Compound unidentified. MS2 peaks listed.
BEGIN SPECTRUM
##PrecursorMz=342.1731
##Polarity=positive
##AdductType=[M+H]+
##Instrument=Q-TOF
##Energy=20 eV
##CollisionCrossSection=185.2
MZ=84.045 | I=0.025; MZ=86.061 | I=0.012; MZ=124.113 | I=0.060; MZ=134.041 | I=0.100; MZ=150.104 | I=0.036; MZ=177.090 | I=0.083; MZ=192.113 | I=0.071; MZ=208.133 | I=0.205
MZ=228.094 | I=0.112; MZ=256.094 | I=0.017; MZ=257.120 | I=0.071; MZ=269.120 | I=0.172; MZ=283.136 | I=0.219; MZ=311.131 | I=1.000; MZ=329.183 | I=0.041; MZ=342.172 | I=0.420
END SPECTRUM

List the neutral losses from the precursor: CH5N (methylamine) to 311.131. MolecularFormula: C18H20FN5O. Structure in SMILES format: CN1C(=O)CCC(NCc2ccc(C#N)cc2F)C1c1ccnn1C.
